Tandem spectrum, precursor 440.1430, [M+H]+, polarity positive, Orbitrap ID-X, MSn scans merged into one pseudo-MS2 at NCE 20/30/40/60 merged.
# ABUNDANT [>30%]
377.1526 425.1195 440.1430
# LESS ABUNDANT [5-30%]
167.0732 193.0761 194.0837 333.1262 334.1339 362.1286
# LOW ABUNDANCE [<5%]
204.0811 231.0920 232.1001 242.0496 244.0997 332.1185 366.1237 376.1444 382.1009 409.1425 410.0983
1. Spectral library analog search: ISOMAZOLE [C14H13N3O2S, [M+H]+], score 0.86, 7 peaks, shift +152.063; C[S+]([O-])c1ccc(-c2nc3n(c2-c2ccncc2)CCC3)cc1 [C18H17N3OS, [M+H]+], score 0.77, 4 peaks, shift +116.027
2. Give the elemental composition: C26H21N3O2S
3. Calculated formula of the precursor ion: C26H22N3O2S+
4. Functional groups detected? methoxy, benzene ring, pyridine, imidazole
5. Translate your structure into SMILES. c1cc(-c2nc(-c3ccc([S+](C)[O-])cc3)[nH]c2-c2ccncc2)cc2ccc(OC)cc12
